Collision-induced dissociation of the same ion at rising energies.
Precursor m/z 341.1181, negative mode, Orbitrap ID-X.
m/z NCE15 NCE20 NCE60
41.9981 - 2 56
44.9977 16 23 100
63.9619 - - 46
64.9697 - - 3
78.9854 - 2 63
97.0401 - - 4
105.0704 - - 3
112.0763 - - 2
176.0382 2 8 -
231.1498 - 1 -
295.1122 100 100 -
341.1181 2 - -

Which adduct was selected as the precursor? [M+HCOO]-
Main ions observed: 295.1122 C14H19N2O3S-, 78.9854 CH3O2S-, 63.9619 O2S-, 41.9981 CNO-
Anyone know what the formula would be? C14H20N2O3S
Name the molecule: 4-{[(3-methylphenyl)methyl]amino}-1,1-dioxo-1lambda6-thiane-4-carboxamide
Proposed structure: Cc1cccc(CNC2(C(N)=O)CCS(=O)(=O)CC2)c1
